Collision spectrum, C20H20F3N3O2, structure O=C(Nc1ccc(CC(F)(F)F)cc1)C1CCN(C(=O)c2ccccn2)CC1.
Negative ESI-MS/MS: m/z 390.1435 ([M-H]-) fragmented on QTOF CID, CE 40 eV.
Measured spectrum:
strong (>30%): 174.053
medium (5-30%): 68.997 121.041 133.041 189.102 215.082 268.094 390.144
